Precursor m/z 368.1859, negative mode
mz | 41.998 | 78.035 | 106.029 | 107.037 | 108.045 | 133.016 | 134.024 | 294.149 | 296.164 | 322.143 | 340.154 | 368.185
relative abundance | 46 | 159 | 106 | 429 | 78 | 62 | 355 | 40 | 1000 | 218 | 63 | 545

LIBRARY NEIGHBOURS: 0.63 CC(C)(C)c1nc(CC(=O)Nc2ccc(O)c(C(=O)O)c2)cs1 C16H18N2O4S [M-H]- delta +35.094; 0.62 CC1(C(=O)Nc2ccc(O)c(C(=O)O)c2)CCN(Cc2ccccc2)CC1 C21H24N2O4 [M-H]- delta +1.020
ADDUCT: [M-H]-
CANDIDATE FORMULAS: C17H28ClN5O2 (+0.1 ppm), C20H29F2NOS (-1.7 ppm), C22H27NO4 (-2.3 ppm), C16H32ClNO6 (+3.7 ppm), C15H27N7O2S (-4.1 ppm); 23 CHNOPSFCl formulas within 5 ppm
FORMULA: C22H27NO4
FRAGMENTS: 322.143 C20H20NO3-; 296.164 C19H22NO2-; 134.024 C7H4NO2-; 107.037 C6H5NO-; 78.035 C5H4N-
DIAGNOSTIC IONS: 41.998 = cyanate
GROUPS: ester; amide; phenol; benzene ring
SMILES: CCOC(=O)c1cc(NC(=O)C(C)c2ccc(CC(C)C)cc2)ccc1O
INSTRUMENT: Orbitrap ID-X, MSn scans merged into one pseudo-MS2
COLLISION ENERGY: NCE 20/40/45/60 merged
